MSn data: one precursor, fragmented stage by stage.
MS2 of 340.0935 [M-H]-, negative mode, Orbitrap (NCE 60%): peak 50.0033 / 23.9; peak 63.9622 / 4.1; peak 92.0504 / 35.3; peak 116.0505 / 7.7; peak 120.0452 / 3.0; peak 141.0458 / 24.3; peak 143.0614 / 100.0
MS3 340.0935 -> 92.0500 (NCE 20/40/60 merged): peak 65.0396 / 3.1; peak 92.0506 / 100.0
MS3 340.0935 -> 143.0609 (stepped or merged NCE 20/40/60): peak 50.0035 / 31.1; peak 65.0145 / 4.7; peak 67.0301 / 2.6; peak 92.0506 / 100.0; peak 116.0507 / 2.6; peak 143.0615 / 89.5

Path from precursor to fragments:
C15H16F2N3O2S- -(C9H10F2N2O2S)-> C6H6N-
C15H16F2N3O2S- -(C6H9F2NO2S)-> C9H7N2-
1. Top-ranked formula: C15H17F2N3O2S
2. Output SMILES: O=S(=O)(NC1CCC(F)(F)CC1)c1cnn(-c2ccccc2)c1
